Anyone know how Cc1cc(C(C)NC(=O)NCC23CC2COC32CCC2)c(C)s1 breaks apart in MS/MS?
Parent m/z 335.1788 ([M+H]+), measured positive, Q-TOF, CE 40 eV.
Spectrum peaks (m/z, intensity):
{"masses": [79.055, 91.055, 93.070, 97.011, 105.070, 106.078, 111.027, 119.086, 124.034, 136.112, 139.058], "heights": [0.02, 0.08, 0.03, 0.03, 0.05, 0.02, 0.13, 0.06, 0.03, 0.02, 1.00], "assignment": ["C6H7+", "C7H7+", "C7H9+", "C5H5S+", "C8H9+", "C8H10+", "C6H7S+", "C9H11+", "C7H8S+", "C9H14N+", "C8H11S+"]}
